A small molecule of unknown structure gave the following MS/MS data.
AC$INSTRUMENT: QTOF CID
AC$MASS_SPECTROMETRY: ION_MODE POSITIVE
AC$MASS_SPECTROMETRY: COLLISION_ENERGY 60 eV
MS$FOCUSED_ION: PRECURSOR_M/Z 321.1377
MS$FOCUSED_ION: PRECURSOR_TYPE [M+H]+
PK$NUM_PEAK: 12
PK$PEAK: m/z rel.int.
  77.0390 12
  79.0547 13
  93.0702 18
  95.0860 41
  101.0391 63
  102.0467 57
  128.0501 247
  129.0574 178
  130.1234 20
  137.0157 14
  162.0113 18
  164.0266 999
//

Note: [M+H]+ assumed; M = 321.1377 - 1.0073 = 320.1304 Da.
47 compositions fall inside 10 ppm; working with C17H21ClN2O2 (+4.0 ppm; RDBE 8).
Peak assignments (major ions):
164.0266 C9H7ClN+, loss of C8H15NO2
129.0574 C9H7N+, loss of C8H15ClNO2
128.0501 C9H6N+, loss of C8H16ClNO2
101.0391 C8H5+, loss of C9H17ClN2O2
95.0860 C7H11+, loss of C10H11ClN2O2
Bond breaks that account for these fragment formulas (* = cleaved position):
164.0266 *Cc1c[nH]c2ccc(Cl)cc12
129.0574 *Cc1c[nH]c2ccc(*)cc12
128.0501 *Cc1c[nH]c2ccc(*)cc12
Structure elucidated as C(=O)(Cc1c[nH]c2ccc(Cl)cc12)N1CCC(CO)CC1C; its formula is C17H21ClN2O2.
